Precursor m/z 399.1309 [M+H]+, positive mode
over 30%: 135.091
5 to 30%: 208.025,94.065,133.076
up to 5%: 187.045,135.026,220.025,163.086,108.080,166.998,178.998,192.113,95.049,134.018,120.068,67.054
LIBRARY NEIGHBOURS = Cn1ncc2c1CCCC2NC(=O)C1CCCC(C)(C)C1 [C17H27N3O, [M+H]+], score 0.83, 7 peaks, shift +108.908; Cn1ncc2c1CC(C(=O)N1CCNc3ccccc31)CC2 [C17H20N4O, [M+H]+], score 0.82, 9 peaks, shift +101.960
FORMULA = C20H22N4OS2
SMILES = Cc1nc(-c2cc3c(s2)CCN(C(=O)C2CCc4cnn(C)c4C2)C3)cs1
INSTRUMENT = Orbitrap ID-X
COLLISION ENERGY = NCE 60
